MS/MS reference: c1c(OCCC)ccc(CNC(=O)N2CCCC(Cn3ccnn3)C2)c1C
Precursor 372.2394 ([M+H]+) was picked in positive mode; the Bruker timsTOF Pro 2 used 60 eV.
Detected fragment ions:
abundant, over 30% | 121.0651
less abundant, 5 to 30% | 77.0384 91.0542
low abundance, up to 5% | 93.0698 103.0541
Ion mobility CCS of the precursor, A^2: 199.9
